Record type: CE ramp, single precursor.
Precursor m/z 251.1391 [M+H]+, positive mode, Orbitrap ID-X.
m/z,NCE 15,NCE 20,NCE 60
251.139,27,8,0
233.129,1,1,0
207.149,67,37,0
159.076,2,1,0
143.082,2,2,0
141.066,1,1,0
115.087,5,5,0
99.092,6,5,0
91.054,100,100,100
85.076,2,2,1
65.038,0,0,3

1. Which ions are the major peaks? 207.149 C12H19N2O+, 91.054 C7H7+
2. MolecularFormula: C13H18N2O3
3. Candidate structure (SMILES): O=C(OCc1ccccc1)N1CCNCC1CO
4. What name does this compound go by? Benzyl 2-(hydroxymethyl)piperazine-1-carboxylate
